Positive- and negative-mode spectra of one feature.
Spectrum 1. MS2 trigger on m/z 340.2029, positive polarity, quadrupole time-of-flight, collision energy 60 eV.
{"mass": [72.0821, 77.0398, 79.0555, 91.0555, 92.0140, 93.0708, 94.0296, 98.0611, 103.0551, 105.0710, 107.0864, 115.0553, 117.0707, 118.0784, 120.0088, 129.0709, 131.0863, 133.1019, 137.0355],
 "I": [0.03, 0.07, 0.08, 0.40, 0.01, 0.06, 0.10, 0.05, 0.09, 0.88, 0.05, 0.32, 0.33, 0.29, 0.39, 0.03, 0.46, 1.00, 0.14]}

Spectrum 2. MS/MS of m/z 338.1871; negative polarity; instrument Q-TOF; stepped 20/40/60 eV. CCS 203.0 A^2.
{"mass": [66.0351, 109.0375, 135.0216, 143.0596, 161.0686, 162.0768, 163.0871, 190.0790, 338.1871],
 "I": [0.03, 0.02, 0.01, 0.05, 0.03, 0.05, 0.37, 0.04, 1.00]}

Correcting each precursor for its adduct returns 339.1956 from 340.2029 as [M+H]+; 339.1944 from 338.1871 as [M-H]-.
Question: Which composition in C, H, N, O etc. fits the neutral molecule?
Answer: C20H25N3O2
Question: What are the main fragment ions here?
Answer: from the [M+H]+ precursor, 133.1019 C10H13+, 131.0863 C10H11+, 120.0088 C6H2NO2+, 105.0710 C8H9+, 91.0555 C7H7+
Question: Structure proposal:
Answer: Cc1cccc(C(C)NC(=O)c2c[nH]c(C(=O)N3CCCC3)c2)c1C
